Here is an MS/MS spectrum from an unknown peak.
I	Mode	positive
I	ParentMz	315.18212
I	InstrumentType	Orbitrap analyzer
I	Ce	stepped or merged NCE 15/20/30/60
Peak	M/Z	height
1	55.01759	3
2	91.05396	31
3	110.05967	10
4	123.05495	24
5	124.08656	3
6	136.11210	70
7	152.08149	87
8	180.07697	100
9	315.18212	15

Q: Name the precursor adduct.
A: [M+H]+
Q: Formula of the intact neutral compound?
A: C17H22N4O2
Q: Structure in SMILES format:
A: CCc1cc(=O)n(CC(=O)N(CC)Cc2ccccc2)c(N)n1
